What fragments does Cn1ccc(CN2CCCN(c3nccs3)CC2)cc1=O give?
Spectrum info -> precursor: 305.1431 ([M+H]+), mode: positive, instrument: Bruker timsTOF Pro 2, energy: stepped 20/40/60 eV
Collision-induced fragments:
LOW [0-5%] at m/z 110.061 86.007 139.033 111.002 136.077 167.064 122.061 108.082 82.066.
MID [5-30%] at m/z 141.049 113.018 94.066 179.119 127.034 177.103.
HIGH [30-100%] at m/z 305.144.
